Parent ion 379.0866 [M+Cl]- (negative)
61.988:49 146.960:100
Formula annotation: C18H17FN2O4. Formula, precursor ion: C18H17ClFN2O4-. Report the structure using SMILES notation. O=C(NCc1ccc(F)cc1)NCC(O)c1ccc(-c2ccco2)o1. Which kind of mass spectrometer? Orbitrap ID-X. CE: 60% (normalized).
